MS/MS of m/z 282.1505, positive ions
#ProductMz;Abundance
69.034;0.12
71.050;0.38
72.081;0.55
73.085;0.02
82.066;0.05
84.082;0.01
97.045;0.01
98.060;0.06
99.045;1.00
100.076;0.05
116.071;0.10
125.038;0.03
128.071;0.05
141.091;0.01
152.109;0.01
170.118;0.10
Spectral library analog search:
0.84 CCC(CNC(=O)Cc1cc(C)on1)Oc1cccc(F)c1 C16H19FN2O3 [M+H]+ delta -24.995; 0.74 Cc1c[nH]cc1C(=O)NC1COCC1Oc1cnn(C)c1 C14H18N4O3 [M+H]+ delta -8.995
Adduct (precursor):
[M+H]+
Neutral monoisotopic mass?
281.1427
Formula:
C15H20FNO3
Structure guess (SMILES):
O=C(NCC(CC)Oc1ccccc1F)C1CCOC1
State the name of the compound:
N-[2-(2-fluorophenoxy)butyl]oxolane-3-carboxamide
MS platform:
Bruker timsTOF Pro 2
Which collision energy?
40 eV
CCS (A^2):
164.1
